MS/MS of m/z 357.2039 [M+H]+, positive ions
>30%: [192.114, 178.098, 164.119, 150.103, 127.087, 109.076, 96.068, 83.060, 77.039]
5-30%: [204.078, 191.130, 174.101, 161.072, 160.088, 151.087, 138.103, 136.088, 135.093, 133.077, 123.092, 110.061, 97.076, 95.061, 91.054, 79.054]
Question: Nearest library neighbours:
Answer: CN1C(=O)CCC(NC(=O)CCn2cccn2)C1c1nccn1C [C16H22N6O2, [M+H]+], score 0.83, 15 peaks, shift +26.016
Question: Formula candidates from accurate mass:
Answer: C18H24N6O2 (+1.5 ppm), C14H29FN2O7 (+2.1 ppm), C20H30F2OS (-5.4 ppm), C15H30F2N2O3S (+5.9 ppm); 49 CHNOPSFCl formulas within 10 ppm
Question: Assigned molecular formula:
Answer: C18H24N6O2
Question: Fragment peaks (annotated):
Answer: 192.114 C10H14N3O+; 178.098 C9H12N3O+; 164.119 C9H14N3+; 150.103 C8H12N3+; 127.087 C6H11N2O+; 109.076 C6H9N2+; 96.068 C5H8N2+; 83.060 C4H7N2+
Question: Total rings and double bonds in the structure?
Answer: 10
Question: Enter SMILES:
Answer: C#CCCC1(CCC(=O)NC2CCC(=O)N(C)C2c2nccn2C)N=N1
Question: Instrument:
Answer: Bruker timsTOF Pro 2
Question: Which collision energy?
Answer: 40 eV
Question: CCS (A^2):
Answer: 181.1
